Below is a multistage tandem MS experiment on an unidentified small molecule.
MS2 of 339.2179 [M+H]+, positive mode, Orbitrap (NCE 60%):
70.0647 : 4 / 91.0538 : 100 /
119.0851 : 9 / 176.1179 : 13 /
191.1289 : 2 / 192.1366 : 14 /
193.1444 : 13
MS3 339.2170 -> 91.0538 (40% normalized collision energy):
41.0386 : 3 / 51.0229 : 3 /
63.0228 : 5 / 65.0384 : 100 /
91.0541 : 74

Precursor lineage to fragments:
C20H27N4O+ -(C13H20N4O)-> C7H7+
Q: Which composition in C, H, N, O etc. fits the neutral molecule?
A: C20H26N4O
Q: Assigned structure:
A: CCC(C(=O)NCc1cc(C)nc(N2CCCC2)n1)c1ccccc1
